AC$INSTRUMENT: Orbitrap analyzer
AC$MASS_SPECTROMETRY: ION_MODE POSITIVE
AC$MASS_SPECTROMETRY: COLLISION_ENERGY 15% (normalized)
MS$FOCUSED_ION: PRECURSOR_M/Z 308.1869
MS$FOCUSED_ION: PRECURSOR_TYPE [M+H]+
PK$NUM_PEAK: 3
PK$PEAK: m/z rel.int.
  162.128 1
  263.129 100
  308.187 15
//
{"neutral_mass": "307.1797", "precursor_ion": "C18H22N5+", "fragments": "263.129 C16H15N4+", "neutral_losses": "C2H7N (dimethylamine or ethylamine) to 263.129", "formula": "C18H21N5", "rdbe": "11", "groups": "tertiary amine; benzene ring; pyridine; pyrimidine", "smiles": "Cc1ccc(C(CNc2ncnc3ncccc23)N(C)C)cc1"}
